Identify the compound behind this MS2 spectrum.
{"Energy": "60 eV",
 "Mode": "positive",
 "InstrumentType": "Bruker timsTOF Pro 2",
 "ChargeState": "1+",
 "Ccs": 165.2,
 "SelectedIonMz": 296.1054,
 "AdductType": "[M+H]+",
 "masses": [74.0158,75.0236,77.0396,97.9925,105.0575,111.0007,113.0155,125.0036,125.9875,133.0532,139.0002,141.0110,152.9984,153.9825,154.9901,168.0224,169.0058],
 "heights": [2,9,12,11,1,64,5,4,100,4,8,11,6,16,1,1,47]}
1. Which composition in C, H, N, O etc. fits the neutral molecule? C15H18ClNO3
2. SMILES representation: COc1cc(Cl)ccc1C(=O)N1CCOCC1C1CC1
